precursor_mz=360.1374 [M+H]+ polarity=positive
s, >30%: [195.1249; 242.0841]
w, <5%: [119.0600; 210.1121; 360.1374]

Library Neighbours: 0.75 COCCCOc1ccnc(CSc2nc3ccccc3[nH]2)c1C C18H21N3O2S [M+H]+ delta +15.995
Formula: C18H21N3O3S
Fragments: 242.0841 C11H16NO3S+, 195.1249 C11H17NO2+
Smiles: COCCCOc1ccnc(C[S+]([O-])c2nc3ccccc3[nH]2)c1C
Name: Rabeprazole
Instrument: Orbitrap ID-X
Collision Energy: 15% (normalized)
